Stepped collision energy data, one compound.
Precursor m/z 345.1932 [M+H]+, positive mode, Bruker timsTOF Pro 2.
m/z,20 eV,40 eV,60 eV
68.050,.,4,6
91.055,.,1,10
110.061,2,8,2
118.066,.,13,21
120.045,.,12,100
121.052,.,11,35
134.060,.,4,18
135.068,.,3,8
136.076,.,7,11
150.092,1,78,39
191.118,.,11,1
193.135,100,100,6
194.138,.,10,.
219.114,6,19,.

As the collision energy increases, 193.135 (C11H17N2O+) gives way to 120.045 (C7H6NO+) as the dominant ion.
FORMULA: C18H24N4O3
SMILES: COc1ccccc1N1CCN(C(=O)NCc2c(C)noc2C)CC1
